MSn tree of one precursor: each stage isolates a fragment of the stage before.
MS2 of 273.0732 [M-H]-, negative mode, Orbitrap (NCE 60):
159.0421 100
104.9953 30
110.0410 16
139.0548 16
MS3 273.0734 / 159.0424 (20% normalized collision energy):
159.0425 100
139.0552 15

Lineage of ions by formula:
C13H12F3O3-, minus C5H6O3 gives C8H6F3-
From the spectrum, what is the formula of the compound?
C13H13F3O3
Inferred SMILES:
O=C(O)C1(Cc2ccc(C(F)(F)F)cc2)CCOC1
